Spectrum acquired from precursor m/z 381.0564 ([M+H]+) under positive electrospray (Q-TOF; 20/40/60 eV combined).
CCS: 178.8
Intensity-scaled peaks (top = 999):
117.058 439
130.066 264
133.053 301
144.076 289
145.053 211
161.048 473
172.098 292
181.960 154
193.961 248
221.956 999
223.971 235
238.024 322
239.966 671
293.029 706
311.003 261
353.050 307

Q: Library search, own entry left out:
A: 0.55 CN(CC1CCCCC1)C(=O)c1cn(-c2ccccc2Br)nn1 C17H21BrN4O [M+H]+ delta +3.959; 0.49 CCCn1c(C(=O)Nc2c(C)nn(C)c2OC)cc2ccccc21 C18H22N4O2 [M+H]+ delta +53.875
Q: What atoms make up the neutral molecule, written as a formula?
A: C15H17BrN4O3
Q: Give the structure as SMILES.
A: CC(C)N(CCC(=O)O)C(=O)c1cn(-c2ccccc2Br)nn1
